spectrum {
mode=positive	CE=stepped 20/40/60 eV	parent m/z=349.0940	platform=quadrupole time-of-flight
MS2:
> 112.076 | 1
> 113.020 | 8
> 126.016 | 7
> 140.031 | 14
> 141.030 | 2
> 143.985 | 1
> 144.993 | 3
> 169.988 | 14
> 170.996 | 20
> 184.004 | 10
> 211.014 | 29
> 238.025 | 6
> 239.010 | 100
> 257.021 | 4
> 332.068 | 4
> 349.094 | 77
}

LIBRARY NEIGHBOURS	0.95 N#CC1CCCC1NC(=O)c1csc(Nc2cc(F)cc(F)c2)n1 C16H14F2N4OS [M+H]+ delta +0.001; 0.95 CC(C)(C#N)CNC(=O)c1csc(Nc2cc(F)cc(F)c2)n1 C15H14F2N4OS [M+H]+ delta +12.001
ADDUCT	[M+H]+
CANDIDATE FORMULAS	C11H12N10O2S (+0.5 ppm), C16H14F2N4OS (+3.1 ppm), C9H19Cl2FN6O3 (-3.6 ppm), C17H16O8 (+6.3 ppm), C13H10F2N8O2 (-7.9 ppm); 105 CHNOPSFCl formulas within 10 ppm
FORMULA	C16H14F2N4OS
FRAGMENTS	239.010 C10H5F2N2OS+, 238.025 C10H6F2N3S+, 211.014 C9H5F2N2S+, 126.016 C6H2F2N+, 113.020 C6H3F2+
GROUPS	amide, aniline nitrogen, nitrile, benzene ring, thiazole, aryl fluoride
SMILES	N#CC1CCC(NC(=O)c2csc(Nc3cc(F)cc(F)c3)n2)C1
